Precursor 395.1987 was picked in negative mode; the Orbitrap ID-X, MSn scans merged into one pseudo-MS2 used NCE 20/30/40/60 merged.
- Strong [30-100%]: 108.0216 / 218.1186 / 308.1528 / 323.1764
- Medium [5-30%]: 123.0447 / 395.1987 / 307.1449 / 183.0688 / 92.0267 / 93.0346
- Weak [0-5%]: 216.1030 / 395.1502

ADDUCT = [M-H]-
FORMULA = C23H28N2O4
PRECURSOR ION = C23H27N2O4-
FRAGMENTS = 323.1764 C20H23N2O2-; 308.1528 C19H20N2O2-; 307.1449 C19H19N2O2-; 123.0447 C7H7O2-; 108.0216 C6H4O2-
GROUPS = amide, methoxy, benzene ring, piperidine
SMILES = COc1ccccc1OC(C)C(=O)Nc1cccc(C(=O)N2CCC(C)CC2)c1
